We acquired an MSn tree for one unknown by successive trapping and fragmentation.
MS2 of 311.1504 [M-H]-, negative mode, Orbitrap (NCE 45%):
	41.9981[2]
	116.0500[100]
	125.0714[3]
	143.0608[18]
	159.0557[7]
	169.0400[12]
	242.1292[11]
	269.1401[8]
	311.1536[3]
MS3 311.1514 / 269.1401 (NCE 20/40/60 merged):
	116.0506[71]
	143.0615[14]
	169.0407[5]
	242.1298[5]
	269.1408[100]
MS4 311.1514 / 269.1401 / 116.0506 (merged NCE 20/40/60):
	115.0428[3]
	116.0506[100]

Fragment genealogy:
C17H19N4O2-, minus C2H2O gives C15H17N4O-, minus C7H11N3O gives C8H6N-
Predicted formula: C17H20N4O2
Tentative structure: CC(=O)N1CCC(NC(=O)c2ccccc2-c2cn[nH]c2)CC1
